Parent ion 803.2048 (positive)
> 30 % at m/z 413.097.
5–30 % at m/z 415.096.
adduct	[2M+Na]+
neutral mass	390.1072
formula	C19H22N2O3S2
instrument	Bruker timsTOF Pro 2
collision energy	40 eV
ccs	273.5
